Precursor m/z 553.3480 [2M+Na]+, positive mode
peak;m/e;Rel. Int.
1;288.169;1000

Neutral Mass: 265.1790
Formula: C14H23N3O2
Instrument: Bruker timsTOF Pro 2
Collision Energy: 20 eV
Ccs: 249.0
